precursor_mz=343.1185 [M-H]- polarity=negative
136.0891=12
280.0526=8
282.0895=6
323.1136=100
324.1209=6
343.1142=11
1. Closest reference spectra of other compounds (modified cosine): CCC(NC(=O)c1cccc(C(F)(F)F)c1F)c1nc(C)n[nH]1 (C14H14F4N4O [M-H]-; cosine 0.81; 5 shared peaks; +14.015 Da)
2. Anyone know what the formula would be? C15H16F4N4O
3. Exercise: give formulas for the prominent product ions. 324.1209 C15H15F3N4O-, 323.1136 C15H14F3N4O-
4. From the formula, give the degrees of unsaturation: 8
5. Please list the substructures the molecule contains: amide; benzene ring; trifluoromethyl; aryl fluoride
6. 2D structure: Cc1nnc(C(NC(=O)c2cccc(C(F)(F)F)c2F)C(C)C)[nH]1
7. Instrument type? Bruker timsTOF Pro 2
8. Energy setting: 20 eV
9. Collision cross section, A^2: 185.2
